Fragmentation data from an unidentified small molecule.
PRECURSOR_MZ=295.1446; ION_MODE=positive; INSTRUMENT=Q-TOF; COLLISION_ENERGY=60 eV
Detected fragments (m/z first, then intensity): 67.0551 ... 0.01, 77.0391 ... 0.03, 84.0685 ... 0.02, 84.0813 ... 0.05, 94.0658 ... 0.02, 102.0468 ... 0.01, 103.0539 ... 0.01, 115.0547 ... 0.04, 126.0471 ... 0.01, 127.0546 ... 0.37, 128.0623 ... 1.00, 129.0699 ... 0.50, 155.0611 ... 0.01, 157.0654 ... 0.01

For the [M+H]+ case the neutral comes to 295.1446 - 1.0073 = 294.1373 Da.
Q: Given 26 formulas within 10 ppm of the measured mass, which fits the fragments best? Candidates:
C11H18N8S -0.6 ppm, 99%
C18H18N2O2 +1.7 ppm, 100%
C13H19ClN6 +4.6 ppm, 99%
C11H15FN8O +6.9 ppm, 100%
In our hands C18H18N2O2 and C11H15FN8O covered the product ions equally; we went with C18H18N2O2 (+1.7 ppm, RDBE 11).
Main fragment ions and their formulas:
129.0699 C10H9+, loss of C8H10N2O2
128.0623 C10H8+, loss of C8H11N2O2
127.0546 C10H7+, loss of C8H12N2O2
115.0547 C9H7+, loss of C9H12N2O2
Substructure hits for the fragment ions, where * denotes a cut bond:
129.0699 *C1C2Cc3ccccc3C12
128.0623 *C1C2Cc3ccccc3C12
127.0546 *C1C2Cc3ccccc3C12
115.0547 *C1Cc2ccccc2C1*
What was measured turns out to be O=C(Nc1noc2c1CCCC2)C1C2Cc3ccccc3C21, i.e. C18H18N2O2.
